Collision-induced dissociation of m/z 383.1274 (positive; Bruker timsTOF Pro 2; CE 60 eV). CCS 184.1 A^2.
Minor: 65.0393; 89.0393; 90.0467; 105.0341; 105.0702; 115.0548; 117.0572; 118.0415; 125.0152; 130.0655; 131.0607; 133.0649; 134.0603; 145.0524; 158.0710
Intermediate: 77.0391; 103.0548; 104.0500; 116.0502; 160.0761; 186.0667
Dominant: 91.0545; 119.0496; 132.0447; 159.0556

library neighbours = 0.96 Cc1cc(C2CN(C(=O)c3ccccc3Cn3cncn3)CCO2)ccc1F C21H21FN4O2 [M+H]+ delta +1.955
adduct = [M+H]+
candidate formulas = C20H19ClN4O2 (+1.2 ppm), C20H18F4O3 (+2.4 ppm), C15H19FN6O3S (-5.8 ppm), C12H26ClF2N2O5P (-9.1 ppm), C11H20FN6O6P (+9.2 ppm); 149 CHNOPSFCl formulas within 10 ppm
formula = C20H19ClN4O2
diagnostic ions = 91.0545 = benzyl/tropylium, 77.0391 = phenyl
rdbe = 13
smiles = O=C(c1ccccc1Cn1cncn1)N1CCOC(c2cccc(Cl)c2)C1
name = 2-(3-chlorophenyl)-4-{2-[(1H-1,2,4-triazol-1-yl)methyl]benzoyl}morpholine
